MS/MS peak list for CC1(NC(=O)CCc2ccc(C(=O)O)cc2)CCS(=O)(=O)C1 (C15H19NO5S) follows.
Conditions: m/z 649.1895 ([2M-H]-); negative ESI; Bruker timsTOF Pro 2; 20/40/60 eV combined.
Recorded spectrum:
        m/z  Intensität   Zuordnung
    324.091        1.00 C15H18NO5S-
    192.067        0.28  C10H10NO3-
    148.077        0.09    C9H10NO-
    649.189        0.07
     78.986        0.03     CH3O2S-
